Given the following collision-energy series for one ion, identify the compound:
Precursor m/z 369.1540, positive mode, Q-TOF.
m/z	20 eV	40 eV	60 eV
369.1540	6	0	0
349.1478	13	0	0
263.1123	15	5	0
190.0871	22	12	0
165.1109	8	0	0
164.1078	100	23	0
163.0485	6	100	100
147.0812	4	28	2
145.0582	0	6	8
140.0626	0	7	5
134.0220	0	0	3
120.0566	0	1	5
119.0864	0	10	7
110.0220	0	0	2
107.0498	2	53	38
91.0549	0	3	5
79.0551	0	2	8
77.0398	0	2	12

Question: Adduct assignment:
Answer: [M+H]+
Question: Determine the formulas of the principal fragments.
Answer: 349.1478 C17H19F2N4O2+, 263.1123 C10H14F3N4O+, 190.0871 C11H12NO2+, 163.0485 C6H6F3N2+
Question: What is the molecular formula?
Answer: C17H19F3N4O2
Question: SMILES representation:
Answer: O1c2ccccc2CN(C(=O)NCc2cn(C)nc2C(F)(F)F)CC1C
